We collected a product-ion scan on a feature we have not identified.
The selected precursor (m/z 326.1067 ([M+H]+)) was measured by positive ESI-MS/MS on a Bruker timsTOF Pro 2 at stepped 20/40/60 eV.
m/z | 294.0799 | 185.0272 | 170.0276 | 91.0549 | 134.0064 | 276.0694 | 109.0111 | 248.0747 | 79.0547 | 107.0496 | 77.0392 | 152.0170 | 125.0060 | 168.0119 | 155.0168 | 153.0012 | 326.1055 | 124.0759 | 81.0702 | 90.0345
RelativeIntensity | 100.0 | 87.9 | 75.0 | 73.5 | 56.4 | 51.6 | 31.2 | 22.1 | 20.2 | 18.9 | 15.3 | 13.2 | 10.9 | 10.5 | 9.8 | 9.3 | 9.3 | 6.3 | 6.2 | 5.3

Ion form [M+H]+; neutral M computed as 326.1067 - 1.0073 = 325.0994.
Formula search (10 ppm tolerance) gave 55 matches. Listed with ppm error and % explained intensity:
C12H20FNO6S -0.3 ppm, 85%
C14H17FN3O3P +0.8 ppm, 82%
C15H19NO5S +3.2 ppm, 100%
C10H20ClN5O3S +5.8 ppm, 85%
C9H20N5O4PS +6.3 ppm, 91%
Going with C15H19NO5S here - most fragments fit it, +3.2 ppm off, RDBE 7.
Assigned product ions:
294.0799 C14H16NO4S+, loss of methanol (CH4O)
276.0694 C14H14NO3S+, loss of CH6O2
185.0272 C8H9O3S+, loss of C7H11NO2
170.0276 C7H8NO2S+, loss of C8H12O3
91.0549 C7H7+, loss of C8H13NO5S; benzyl/tropylium
Explained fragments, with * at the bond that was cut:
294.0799 *Cc1ccccc1S(=O)(=O)N1C2CCC1C(C(=O)O)C2
276.0694 *Cc1ccccc1S(=O)(=O)N1C2CCC1C(C(*)=O)C2
185.0272 *S(=O)(=O)c1ccccc1COC
91.0549 *Cc1ccccc1*
Assigned: 7-[2-(methoxymethyl)benzenesulfonyl]-7-azabicyclo[2.2.1]heptane-2-carboxylic acid / C15H19NO5S / COCc1ccccc1S(=O)(=O)N1C2CCC1C(C(=O)O)C2
Isomeric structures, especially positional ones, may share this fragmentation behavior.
